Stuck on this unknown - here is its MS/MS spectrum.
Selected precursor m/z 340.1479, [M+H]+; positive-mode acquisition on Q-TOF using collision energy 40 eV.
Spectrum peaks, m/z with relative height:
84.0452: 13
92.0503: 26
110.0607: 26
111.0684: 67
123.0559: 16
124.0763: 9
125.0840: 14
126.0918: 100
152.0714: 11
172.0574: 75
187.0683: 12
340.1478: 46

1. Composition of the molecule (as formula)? C16H19F2N3O3
2. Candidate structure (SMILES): Cc1nc(C(C)C)oc1C(=O)NCc1cccnc1OCC(F)F
